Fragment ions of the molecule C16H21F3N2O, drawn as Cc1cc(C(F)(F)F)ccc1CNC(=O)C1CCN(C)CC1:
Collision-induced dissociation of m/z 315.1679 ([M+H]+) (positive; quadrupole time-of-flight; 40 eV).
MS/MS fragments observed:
Mz = 70.0653 | i = 6
Mz = 93.0574 | i = 7
Mz = 96.0807 | i = 4
Mz = 98.0602 | i = 6
Mz = 98.0967 | i = 34
Mz = 108.0810 | i = 23
Mz = 126.0918 | i = 100
Mz = 173.0578 | i = 24
Mz = 315.1678 | i = 3
